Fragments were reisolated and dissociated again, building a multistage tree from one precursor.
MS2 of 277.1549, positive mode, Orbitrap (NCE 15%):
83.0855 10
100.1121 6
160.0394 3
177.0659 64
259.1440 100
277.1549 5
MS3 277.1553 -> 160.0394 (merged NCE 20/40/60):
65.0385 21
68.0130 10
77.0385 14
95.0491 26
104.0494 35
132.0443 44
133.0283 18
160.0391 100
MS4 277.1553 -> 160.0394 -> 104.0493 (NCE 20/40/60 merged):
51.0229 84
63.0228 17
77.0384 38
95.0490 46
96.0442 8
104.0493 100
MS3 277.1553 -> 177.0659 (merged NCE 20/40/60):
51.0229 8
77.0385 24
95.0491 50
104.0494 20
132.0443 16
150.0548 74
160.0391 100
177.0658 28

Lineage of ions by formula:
C15H21N2O3+ -(C6H15NO)-> C9H6NO2+ -(C2O2)-> C7H6N+
C15H21N2O3+ -(C6H12O)-> C9H9N2O2+
Which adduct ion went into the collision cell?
[M+H]+
State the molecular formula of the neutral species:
C15H20N2O3
Candidate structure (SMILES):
CC(C)(O)C(C)(C)NC(=O)Cc1noc2ccccc12
